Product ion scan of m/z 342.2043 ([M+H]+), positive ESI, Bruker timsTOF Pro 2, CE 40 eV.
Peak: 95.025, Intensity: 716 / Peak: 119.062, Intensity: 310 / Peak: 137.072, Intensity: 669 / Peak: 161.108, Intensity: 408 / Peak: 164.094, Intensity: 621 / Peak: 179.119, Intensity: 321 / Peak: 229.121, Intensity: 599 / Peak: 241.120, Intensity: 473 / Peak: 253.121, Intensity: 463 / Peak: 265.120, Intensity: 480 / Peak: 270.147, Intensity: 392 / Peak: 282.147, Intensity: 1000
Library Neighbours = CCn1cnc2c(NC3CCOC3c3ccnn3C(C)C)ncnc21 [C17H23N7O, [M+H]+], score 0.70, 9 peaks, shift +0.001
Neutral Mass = 341.1964
Candidate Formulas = C14H32NO6P (+0.9 ppm), C17H23N7O (+1.8 ppm), C19H29F2NS (-5.4 ppm), C12H23F4N7 (+5.6 ppm), C14H29F2N3O2S (+6.4 ppm); 32 CHNOPSFCl formulas within 10 ppm
Formula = C17H23N7O
Smiles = Cc1nc(NC2CCOC2c2ccnn2C(C)C)c2cnn(C)c2n1
Name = 1,6-dimethyl-N-[(2S,3S)-2-[1-(propan-2-yl)-1H-pyrazol-5-yl]oxolan-3-yl]-1H-pyrazolo[3,4-d]pyrimidin-4-amine
